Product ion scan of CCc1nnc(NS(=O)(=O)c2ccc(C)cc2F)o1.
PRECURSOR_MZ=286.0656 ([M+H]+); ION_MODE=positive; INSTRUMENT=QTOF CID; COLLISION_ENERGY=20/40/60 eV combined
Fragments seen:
strong (>30%): 83.030 109.046 [C7H6F+] 173.007 [C7H6FO2S+] 286.066 [C11H13FN3O3S+]
medium (5-30%): 97.046 [C6H6F+] 125.041 137.052
weak (<5%): 77.040 89.040
